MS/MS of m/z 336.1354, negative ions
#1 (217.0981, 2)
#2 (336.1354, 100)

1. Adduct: [M-H]-
2. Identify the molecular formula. C19H19N3O3
3. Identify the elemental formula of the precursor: C19H18N3O3-
4. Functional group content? amide; lactam; benzene ring
5. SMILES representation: O=C1CCN(C(=O)c2ccc(C(=O)Nc3ccccc3)cc2)CCN1
6. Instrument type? Orbitrap ID-X
7. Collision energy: NCE 20%
